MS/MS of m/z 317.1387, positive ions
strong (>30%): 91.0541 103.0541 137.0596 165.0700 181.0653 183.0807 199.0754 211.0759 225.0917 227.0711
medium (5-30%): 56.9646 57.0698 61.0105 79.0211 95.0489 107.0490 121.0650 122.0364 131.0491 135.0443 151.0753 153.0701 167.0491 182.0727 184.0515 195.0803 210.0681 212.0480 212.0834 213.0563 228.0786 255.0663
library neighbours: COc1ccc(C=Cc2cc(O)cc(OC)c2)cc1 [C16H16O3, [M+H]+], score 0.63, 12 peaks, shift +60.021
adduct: [M+H]+
formula: C18H20O5
fragments: 225.0917 C15H13O2+; 137.0596 C8H9O2+; 121.0650 C8H9O+; 103.0541 C8H7+; 91.0541 C7H7+
name: Combretastatin A4
smiles: c1(OC)c(OC)cc(C=Cc2ccc(OC)c(O)c2)cc1OC
instrument: Orbitrap ID-X
collision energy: 60% (normalized)
